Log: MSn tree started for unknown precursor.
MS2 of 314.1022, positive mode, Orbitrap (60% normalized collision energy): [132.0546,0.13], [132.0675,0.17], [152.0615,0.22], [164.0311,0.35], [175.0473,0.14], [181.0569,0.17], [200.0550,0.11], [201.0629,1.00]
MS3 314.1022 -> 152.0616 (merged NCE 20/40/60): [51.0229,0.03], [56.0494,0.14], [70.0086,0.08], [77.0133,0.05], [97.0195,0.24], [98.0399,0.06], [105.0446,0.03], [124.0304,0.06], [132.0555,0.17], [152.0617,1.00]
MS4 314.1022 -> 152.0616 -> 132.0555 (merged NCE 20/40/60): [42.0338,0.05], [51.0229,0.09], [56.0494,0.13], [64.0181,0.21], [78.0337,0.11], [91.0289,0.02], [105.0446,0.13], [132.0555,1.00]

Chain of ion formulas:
C13H12F4N5+ -(C6H5F3N2)-> C7H7FN3+ -(FH)-> C7H6N3+
What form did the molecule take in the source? [M+H]+
Which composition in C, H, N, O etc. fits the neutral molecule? C13H11F4N5
Inferred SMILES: Fc1cncnc1NC1CN(c2cc(C(F)(F)F)ccn2)C1
